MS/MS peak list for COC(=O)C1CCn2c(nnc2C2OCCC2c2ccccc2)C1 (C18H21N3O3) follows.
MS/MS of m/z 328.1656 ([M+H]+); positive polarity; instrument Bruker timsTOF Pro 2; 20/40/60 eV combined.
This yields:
mz,intensity
328.167,999
91.055,286
182.093,160
122.072,95
298.155,85
310.155,54
117.070,44
147.081,40
136.087,38
105.034,30
129.070,28
115.055,27
CCS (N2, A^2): 171.7
